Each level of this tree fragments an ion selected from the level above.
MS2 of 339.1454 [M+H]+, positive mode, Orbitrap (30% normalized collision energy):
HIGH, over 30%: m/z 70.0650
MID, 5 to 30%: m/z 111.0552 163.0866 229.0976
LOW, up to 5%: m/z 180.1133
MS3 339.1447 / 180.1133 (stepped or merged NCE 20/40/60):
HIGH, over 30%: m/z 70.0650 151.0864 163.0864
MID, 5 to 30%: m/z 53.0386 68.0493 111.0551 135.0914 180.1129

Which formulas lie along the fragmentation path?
C18H19N4O3+, minus C9H5NO2 gives C9H14N3O+
Q: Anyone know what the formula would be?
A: C18H18N4O3
Q: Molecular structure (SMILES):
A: Cc1ccc(OC2CCN(C(=O)Cc3noc4ccccc34)C2)nn1
